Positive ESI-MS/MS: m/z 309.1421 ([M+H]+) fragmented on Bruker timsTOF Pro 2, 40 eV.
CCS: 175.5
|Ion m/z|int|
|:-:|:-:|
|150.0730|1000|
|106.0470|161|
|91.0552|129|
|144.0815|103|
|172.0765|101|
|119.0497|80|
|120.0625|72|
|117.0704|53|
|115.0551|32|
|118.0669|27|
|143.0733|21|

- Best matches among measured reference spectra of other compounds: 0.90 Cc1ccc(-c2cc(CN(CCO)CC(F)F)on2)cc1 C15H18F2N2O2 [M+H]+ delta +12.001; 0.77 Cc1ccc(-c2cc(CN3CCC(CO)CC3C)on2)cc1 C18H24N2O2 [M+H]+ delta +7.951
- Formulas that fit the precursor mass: C11H16N8O3 (+0.9 ppm), C16H18F2N2O2 (+3.9 ppm), C13H22ClF5 (+5.9 ppm), C11H19ClF2N6 (+6.6 ppm); 34 CHNOPSFCl formulas within 10 ppm
- Write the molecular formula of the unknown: C16H18F2N2O2
- Fragment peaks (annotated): 150.0730 C6H10F2NO+; 120.0625 C5H8F2N+; 115.0551 C6H8FO+; 106.0470 C4H6F2N+; 91.0552 C4H8FO+
- Which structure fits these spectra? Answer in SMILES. Cc1ccc(-c2cc(CN3CCOCC(F)(F)C3)on2)cc1
